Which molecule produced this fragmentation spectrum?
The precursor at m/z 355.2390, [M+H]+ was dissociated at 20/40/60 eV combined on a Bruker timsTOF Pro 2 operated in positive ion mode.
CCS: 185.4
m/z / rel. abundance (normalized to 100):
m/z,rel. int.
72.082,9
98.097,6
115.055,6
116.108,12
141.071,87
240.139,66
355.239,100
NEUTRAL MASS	354.2307
FORMULA	C22H30N2O2
SMILES	CC1CN(C(C)(C)CNC(=O)Cc2cccc3ccccc23)CC(C)O1
